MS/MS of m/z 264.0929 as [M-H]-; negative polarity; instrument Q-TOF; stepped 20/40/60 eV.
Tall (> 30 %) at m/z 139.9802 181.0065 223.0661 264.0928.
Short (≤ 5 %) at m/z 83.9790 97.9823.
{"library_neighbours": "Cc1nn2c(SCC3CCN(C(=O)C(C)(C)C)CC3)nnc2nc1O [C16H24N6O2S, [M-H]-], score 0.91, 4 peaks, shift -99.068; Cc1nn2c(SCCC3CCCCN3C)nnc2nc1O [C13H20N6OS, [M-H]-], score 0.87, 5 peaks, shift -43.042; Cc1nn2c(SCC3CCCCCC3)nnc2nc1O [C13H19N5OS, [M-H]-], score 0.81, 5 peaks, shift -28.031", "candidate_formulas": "C11H15N5OS (+1.7 ppm), C10H20ClN3OS (-5.2 ppm), C6H15F4N5S (+6.6 ppm); 16 CHNOPSFCl formulas within 10 ppm", "formula": "C11H15N5OS", "precursor_ion": "C11H14N5OS-", "groups": "thioether", "name": "3-[(cyclopentylmethyl)sulfanyl]-6-methyl-[1,2,4]triazolo[4,3-b][1,2,4]triazin-7-ol", "smiles": "Cc1nn2c(SCC3CCCC3)nnc2nc1O"}
